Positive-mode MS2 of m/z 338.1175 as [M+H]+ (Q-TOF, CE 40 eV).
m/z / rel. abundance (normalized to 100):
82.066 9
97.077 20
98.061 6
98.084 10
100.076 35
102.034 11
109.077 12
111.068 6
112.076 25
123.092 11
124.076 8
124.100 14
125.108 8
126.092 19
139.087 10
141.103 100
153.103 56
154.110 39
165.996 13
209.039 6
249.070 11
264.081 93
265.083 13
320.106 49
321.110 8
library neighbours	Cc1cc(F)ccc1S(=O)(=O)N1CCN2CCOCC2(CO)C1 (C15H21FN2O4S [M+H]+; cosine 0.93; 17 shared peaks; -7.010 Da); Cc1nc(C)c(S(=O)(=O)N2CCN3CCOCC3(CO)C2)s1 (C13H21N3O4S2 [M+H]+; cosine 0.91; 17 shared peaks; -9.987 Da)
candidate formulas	C15H19N3O4S (+1.8 ppm), C18H16ClN5 (+2.4 ppm), C13H21F2N3OS2 (+2.4 ppm), C14H24ClNO4S (-3.7 ppm), C11H12F5N7 (+8.3 ppm); 68 CHNOPSFCl formulas within 10 ppm
formula	C15H19N3O4S
fragments	320.106 C15H18N3O3S+; 264.081 C12H14N3O2S+; 154.110 C8H14N2O+; 153.103 C8H13N2O+; 141.103 C7H13N2O+; 112.076 C6H10NO+; 100.076 C5H10NO+; 97.077 C5H9N2+
groups	alcohol; tertiary amine; nitrile; sulfonamide; benzene ring; piperazine; morpholine
name	3-{[9a-(hydroxymethyl)-octahydropyrazino[2,1-c][1,4]oxazin-8-yl]sulfonyl}benzonitrile
smiles	N#Cc1cccc(S(=O)(=O)N2CCN3CCOCC3(CO)C2)c1
